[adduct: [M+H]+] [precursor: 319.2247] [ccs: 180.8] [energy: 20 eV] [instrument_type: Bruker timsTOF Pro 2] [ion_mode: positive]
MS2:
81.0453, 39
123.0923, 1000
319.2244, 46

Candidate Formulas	C16H26N6O (+1.9 ppm), C18H32F2S (-5.8 ppm), C11H26F4N6 (+6.0 ppm), C20H30O3 (-6.5 ppm), C18H35ClS (+8.2 ppm); 13 CHNOPSFCl formulas within 10 ppm
Formula	C16H26N6O
Smiles	c1(C2CCN(Cc3cnn(CCC)c3)CC2)nc(N(C)C)no1
